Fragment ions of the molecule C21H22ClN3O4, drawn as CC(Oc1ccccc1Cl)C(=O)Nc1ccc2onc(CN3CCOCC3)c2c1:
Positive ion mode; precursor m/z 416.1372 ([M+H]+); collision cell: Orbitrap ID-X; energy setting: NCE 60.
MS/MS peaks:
**<5%** 72.0806
**5-30%** 56.0494, 70.0650, 159.0421
**>30%** 100.0756
